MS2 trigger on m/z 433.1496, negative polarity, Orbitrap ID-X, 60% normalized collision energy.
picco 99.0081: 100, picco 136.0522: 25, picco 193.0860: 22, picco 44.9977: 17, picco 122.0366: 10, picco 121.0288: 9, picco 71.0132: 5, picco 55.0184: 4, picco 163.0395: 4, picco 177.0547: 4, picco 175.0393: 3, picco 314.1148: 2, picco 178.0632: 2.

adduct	[M+HCOO]-
neutral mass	388.1522
formula	C21H24O7
fragments	193.0860 C11H13O3-; 136.0522 C8H8O2-; 122.0366 C7H6O2-; 99.0081 C4H3O3-; 44.9977 CHO2-
np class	Shikimates and Phenylpropanoids > Lignans
smiles	COc1cc(CC2(O)C(=O)OCC2Cc2ccc(OC)c(OC)c2)ccc1O
name	Trachelogenin
reported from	Ipomoea cairica, Trachelospermum axillare, Trachelospermum asiaticum and 2 more
